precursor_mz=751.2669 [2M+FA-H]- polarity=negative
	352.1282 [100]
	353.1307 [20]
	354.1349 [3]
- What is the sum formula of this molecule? C17H18F3N3O2
- Instrument: Bruker timsTOF Pro 2
- Collision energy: stepped 20/40/60 eV
- Collision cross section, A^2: 258.3
